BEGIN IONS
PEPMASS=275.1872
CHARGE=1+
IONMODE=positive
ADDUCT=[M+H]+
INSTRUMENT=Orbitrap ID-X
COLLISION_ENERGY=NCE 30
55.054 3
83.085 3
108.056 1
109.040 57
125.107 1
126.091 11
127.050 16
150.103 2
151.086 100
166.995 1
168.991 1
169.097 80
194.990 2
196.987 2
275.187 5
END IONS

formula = C15H22N4O
groups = pyrazole
smiles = Cc1cc(-c2nc(C3CCCCC3)no2)nn1C(C)C
name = 3-cyclohexyl-5-[5-methyl-1-(propan-2-yl)-1H-pyrazol-3-yl]-1,2,4-oxadiazole
